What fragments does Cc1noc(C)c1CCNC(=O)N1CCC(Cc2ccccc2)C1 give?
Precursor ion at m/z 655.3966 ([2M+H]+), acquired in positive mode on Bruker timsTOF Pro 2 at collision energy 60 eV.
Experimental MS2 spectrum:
145.102	100
162.128	76
188.107	43
143.086	20
91.055	15
117.070	15
328.201	6
124.076	3
160.111	2
CCS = 249.3
